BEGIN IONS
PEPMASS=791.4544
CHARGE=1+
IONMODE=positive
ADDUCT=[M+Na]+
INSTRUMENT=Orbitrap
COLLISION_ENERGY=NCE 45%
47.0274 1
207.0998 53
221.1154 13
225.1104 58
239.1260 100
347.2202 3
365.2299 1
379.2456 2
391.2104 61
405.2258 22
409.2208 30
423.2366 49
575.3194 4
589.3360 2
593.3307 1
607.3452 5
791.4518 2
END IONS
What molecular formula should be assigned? C41H68O13
Which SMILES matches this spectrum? CCC(O)CC1CCC(C(C)C(=O)OC(C)CC2CCC(C(C)C(=O)OC(C)CC3CCC(C(C)C(=O)OC(C)CC4CCC(C(C)C(=O)O)O4)O3)O2)O1
